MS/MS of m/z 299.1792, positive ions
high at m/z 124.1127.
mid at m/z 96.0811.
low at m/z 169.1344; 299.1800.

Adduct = [M+H]+
Formula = C15H26N2O2S
Smiles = O=C(NC1(CO)CCSCC1)C1CCCC2CCCN21
Name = N-[4-(hydroxymethyl)thian-4-yl]-octahydroindolizine-5-carboxamide
Instrument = Bruker timsTOF Pro 2
Collision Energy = 40 eV
Ccs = 172.4
